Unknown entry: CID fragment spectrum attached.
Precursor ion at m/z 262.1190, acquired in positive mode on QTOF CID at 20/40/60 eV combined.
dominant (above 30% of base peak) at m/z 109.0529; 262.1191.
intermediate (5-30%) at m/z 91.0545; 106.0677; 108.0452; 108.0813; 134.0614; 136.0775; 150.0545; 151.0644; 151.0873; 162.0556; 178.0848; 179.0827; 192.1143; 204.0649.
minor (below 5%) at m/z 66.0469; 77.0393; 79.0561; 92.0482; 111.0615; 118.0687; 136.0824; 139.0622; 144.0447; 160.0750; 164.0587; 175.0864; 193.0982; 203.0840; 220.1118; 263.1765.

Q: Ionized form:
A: [M+H]+
Q: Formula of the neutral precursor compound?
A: C13H15N3O3
Q: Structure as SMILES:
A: CC(=O)Nc1ccc(OC(C)c2nc(C)no2)cc1
